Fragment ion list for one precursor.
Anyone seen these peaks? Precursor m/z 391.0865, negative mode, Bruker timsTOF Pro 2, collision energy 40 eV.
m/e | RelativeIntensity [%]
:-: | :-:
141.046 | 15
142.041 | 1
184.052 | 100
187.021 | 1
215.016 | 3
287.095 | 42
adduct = [M-H]-
precursor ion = C20H15N4O3S-
formula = C20H16N4O3S
groups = carboxylic acid; thioether; benzene ring; pyrimidine
smiles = CC(SCc1nc2ccccc2c2nc(=O)c(-c3ccccc3)nn12)C(=O)O
